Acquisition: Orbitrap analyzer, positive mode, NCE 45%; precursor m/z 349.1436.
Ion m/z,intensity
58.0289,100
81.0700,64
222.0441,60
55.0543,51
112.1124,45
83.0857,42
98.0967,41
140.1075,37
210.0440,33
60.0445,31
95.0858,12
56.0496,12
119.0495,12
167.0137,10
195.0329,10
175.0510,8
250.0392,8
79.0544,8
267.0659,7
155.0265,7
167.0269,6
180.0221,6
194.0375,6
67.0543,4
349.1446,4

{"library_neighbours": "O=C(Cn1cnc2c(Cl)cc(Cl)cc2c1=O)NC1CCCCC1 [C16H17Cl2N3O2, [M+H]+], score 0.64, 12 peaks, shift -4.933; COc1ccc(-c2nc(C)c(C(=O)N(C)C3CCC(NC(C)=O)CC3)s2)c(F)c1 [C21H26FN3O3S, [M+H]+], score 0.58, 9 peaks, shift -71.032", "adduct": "[M+H]+", "formula": "C17H21ClN4O2", "fragments": "222.0441 C10H9ClN3O+, 112.1124 C7H14N+, 81.0700 C6H9+, 58.0289 C2H4NO+, 55.0543 C4H7+", "rdbe": "9", "smiles": "COc1cc(-c2cn(CC(=O)NC3CCCCC3)nn2)ccc1Cl"}
